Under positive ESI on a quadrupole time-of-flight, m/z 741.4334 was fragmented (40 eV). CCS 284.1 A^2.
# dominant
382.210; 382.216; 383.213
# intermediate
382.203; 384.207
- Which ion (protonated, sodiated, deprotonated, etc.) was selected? [2M+Na]+
- Neutral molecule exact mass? 359.2209
- Which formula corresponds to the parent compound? C20H29N3O3
